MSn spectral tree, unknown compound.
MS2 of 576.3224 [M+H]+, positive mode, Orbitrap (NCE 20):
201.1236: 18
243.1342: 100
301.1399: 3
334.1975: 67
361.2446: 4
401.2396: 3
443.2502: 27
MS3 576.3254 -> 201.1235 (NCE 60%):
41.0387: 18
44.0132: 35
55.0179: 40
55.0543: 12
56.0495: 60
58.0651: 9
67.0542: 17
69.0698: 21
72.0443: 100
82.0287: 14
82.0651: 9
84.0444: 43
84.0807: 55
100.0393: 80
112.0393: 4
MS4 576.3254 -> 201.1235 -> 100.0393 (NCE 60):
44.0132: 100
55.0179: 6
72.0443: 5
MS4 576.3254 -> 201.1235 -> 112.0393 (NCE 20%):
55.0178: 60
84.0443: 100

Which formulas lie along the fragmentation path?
C25H46N5O10+ -(C16H29N3O7)-> C9H17N2O3+ -(C5H11NO)-> C4H6NO2+
C25H46N5O10+ -(C16H29N3O7)-> C9H17N2O3+ -(C4H11NO)-> C5H6NO2+
Formula: C25H45N5O10
Smiles: ON(CCCCCNC(=O)CCC(=O)N(O)CCCCCNC(=O)CCC(=O)N(O)CCCCC(=O)O)C(C)=O
Name: MFO-1
